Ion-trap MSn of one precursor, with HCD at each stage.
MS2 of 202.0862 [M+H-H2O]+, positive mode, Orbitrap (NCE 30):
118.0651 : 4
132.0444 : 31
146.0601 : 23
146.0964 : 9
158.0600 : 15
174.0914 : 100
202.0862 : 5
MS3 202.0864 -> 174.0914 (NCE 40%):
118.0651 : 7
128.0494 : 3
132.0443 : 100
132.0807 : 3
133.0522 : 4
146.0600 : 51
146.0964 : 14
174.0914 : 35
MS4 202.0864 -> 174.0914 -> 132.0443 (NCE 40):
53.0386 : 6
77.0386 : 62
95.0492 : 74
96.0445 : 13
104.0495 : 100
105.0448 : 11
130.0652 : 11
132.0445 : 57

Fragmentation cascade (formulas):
C12H12NO2+ -(CO)-> C11H12NO+ -(C3H6)-> C8H6NO+
1. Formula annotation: C12H13NO3
2. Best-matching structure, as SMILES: O=C(O)CCC1Cc2ccccc2NC1=O
